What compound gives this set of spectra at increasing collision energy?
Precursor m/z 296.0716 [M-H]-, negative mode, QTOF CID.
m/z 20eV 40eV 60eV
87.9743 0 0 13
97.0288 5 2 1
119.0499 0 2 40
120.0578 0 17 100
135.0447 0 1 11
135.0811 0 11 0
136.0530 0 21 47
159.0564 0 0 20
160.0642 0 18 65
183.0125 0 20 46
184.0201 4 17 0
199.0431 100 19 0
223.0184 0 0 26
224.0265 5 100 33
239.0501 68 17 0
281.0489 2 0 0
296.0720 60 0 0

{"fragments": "199.0431 C9H11O3S-, 183.0125 C8H7O3S-, 135.0811 C9H11O-, 119.0499 C8H7O-", "formula": "C12H15N3O4S", "smiles": "COc1c(C)cc(S(=O)(=O)Nc2nnc(C)o2)cc1C", "name": "4-methoxy-3,5-dimethyl-N-(5-methyl-1,3,4-oxadiazol-2-yl)benzene-1-sulfonamide"}
